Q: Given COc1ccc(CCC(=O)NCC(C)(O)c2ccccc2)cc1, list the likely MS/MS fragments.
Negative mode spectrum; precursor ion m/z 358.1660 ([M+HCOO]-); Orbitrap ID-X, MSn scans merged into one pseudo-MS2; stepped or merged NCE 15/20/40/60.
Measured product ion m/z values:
44.998:999 72.045:24 119.050:64 234.113:53 312.161:102
